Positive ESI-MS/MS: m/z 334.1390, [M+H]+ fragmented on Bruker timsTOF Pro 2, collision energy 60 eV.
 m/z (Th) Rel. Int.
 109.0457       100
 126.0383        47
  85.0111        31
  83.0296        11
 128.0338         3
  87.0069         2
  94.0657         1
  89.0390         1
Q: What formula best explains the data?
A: C17H20FN3OS
Q: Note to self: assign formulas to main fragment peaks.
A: 109.0457 C7H6F+
Q: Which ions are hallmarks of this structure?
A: 109.0457 = fluorobenzyl
Q: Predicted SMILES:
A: Cc1nc(C(C)NC(=O)N(Cc2ccccc2F)C2CC2)cs1
